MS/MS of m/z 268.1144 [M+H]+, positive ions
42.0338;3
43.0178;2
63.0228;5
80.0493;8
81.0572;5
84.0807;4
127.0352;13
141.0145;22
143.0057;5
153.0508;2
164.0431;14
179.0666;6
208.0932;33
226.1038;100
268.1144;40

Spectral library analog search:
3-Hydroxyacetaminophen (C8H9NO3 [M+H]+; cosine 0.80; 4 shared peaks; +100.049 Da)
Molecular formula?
C14H15F2NO2
Fragment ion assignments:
226.1038 C12H14F2NO+, 208.0932 C12H12F2N+, 164.0431 C10H6F2+, 141.0145 C7H3F2O+, 127.0352 C7H5F2+
Substructure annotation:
amide, ketone, benzene ring, piperidine, aryl fluoride
Write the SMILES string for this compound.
CC(=O)N1CCC(C(=O)c2ccc(F)cc2F)CC1
MS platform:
Orbitrap ID-X, MSn scans merged into one pseudo-MS2
Which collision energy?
stepped or merged NCE 20/30/40/60
